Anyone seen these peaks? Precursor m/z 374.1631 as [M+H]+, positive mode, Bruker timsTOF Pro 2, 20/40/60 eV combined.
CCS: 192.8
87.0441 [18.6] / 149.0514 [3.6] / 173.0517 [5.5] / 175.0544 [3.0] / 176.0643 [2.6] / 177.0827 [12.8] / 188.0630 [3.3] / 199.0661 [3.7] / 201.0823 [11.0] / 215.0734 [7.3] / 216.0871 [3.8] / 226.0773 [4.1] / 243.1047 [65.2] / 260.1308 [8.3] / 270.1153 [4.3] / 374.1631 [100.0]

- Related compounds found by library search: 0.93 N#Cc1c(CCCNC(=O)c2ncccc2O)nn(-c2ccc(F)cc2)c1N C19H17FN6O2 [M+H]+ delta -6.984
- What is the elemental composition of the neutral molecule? C18H20FN5O3
- Propose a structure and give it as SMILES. N#Cc1c(CCCNC(=O)C2COCCO2)nn(-c2ccc(F)cc2)c1N
